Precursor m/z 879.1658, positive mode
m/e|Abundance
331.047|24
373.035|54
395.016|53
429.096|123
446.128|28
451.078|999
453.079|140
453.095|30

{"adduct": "[2M+Na]+", "formula": "C18H21FN2O5S2", "smiles": "CC(C)(C)S(=O)(=O)Cc1cccc(NC(=O)c2ccc(S(N)(=O)=O)c(F)c2)c1", "instrument": "Bruker timsTOF Pro 2", "collision_energy": "40 eV", "ccs": "281.3"}
